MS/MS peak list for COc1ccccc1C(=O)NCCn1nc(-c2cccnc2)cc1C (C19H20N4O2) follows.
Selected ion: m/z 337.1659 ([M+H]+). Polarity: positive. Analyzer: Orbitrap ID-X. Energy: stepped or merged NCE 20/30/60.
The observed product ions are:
135.044	999
178.086	854
337.166	489
134.060	217
107.049	94
160.087	91
95.049	66
163.063	50
